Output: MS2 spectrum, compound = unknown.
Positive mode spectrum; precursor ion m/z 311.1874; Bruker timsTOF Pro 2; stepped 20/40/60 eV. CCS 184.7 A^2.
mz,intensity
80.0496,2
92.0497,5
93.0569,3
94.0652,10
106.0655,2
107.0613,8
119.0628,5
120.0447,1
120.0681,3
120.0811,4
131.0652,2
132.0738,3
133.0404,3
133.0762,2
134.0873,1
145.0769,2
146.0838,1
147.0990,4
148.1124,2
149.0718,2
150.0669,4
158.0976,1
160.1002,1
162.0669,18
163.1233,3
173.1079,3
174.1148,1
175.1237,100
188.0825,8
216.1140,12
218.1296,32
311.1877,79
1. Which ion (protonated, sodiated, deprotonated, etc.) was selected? [M+H]+
2. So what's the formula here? C18H22N4O
3. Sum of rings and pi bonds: 10
4. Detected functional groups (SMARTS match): amide; aniline nitrogen; pyridine; piperidine
5. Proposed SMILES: n1c(C)cccc1C(=O)NCc1ccc(N2CCCCC2)nc1
